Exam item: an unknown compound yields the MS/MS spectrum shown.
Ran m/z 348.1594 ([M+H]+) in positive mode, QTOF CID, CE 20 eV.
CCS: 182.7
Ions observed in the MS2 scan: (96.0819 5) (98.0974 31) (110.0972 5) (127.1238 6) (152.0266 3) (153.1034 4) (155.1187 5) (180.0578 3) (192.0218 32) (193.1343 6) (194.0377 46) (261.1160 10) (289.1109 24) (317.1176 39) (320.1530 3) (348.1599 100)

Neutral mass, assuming [M+H]+: 348.1594 - 1.0073 = 347.1521 Da.
Note: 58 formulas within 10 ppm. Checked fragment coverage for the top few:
C12H19F2N7O3 +1.1 ppm, 100%
C15H21N7OS -2.0 ppm, 100%
C17H22ClN5O +2.4 ppm, 100%
The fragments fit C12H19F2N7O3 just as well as C17H22ClN5O, but the true formula is C17H22ClN5O (+2.4 ppm, RDBE 9).
Annotated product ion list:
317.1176 C16H18ClN4O+, loss of methylamine (CH5N)
155.1187 C8H15N2O+, loss of C9H8ClN3
153.1034 C8H13N2O+, loss of C9H10ClN3
127.1238 C7H15N2+, loss of C10H8ClN3O
110.0972 C7H12N+, loss of C10H11ClN4O
98.0974 C6H12N+, loss of C11H11ClN4O
96.0819 C6H10N+, loss of C11H13ClN4O
Verdict: CNCC1CCN(C(=O)c2nnn(-c3ccccc3Cl)c2C)CC1 (formula C17H22ClN5O).
